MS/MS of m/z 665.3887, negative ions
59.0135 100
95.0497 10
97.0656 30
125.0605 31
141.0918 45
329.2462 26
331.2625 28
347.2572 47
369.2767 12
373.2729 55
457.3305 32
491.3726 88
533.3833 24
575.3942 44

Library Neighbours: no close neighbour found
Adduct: [M+HCOO]-
Formula: C35H56O9
Np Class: Terpenoids > Triterpenoids > Dammarane and Protostane triterpenoids
Smiles: C=C(C)C(O)CCC(C)(O)C1(O)CCC2(C)C1C(OC(C)=O)CC1C3(C)CCC(OC(=O)CC(=O)O)C(C)(C)C3CCC12C
Reported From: Betula pendula
Instrument: Orbitrap ID-X
Collision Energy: stepped or merged NCE 15/20/60
